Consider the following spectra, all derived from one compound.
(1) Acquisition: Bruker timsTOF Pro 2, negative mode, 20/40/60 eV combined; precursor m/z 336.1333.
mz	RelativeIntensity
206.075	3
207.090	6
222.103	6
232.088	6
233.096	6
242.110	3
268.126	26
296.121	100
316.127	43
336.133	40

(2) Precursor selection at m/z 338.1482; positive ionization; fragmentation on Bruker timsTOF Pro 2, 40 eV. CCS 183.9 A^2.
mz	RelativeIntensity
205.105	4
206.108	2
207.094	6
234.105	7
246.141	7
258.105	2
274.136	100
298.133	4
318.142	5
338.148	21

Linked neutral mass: 337.1406 from 336.1333 as [M-H]-, 337.1409 from 338.1482 as [M+H]+
Q: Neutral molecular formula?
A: C17H18F3N3O
Q: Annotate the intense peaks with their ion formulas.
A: from the [M-H]- precursor, 316.127 C17H16F2N3O-, 296.121 C17H15FN3O-, 268.126 C16H15FN3-, 242.110 C14H13FN3-, 222.103 C14H12N3-
Q: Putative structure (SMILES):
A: c1c(C)nn(-c2ccc(NC(=O)C3(C)CC(F)(F)C3)cc2F)c1C
Q: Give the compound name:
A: N-[4-(3,5-dimethyl-1H-pyrazol-1-yl)-3-fluorophenyl]-3,3-difluoro-1-methylcyclobutane-1-carboxamide
